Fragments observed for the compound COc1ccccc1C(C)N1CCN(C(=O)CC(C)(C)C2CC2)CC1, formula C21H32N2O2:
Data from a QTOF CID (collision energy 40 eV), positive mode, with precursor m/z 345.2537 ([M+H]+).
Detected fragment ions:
strong (>30%): 105.0703 135.0811
medium (5-30%): 79.0542 87.0919 103.0545
weak (<5%): 77.0386 120.0574
CCS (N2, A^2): 191.4
